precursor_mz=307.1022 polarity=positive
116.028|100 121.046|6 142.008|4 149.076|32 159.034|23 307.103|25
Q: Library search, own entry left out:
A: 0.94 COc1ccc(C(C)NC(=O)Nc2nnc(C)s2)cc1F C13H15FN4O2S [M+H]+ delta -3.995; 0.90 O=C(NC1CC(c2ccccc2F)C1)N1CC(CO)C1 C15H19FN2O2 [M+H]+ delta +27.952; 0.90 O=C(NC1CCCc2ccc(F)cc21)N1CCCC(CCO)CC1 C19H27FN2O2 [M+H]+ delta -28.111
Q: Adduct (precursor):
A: [M+H]+
Q: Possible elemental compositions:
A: C14H15FN4OS (-0.4 ppm), C12H18O9 (-0.5 ppm), C16H16ClFN2O (+4.6 ppm), C12H20FN2O2PS (-5.8 ppm); 50 CHNOPSFCl formulas within 10 ppm
Q: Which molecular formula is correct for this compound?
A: C14H15FN4OS
Q: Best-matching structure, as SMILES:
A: Cc1nnc(NC(=O)NC2(c3ccc(F)cc3)CCC2)s1
Q: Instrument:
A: Bruker timsTOF Pro 2
Q: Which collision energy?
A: 20 eV
Q: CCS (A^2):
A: 170.8
